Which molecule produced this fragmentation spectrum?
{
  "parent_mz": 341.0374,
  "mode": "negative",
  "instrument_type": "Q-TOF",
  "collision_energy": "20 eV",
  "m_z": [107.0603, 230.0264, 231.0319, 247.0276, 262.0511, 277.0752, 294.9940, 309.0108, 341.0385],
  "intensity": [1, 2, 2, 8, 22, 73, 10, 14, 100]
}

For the [M-H]- case the neutral comes to 341.0374 + 1.0073 = 342.0447 Da.
Taking C14H15ClN2O4S from the 131 candidates at 10 ppm (+1.7 ppm error, RDBE 8).
Proposed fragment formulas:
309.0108 C13H10ClN2O3S-, loss of methanol (CH4O)
294.9940 C12H8ClN2O3S-, loss of C2H6O
The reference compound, COc1cc(S(=O)(=O)Nc2cc(C)ccn2)c(OC)cc1Cl, has the formula C14H15ClN2O4S.
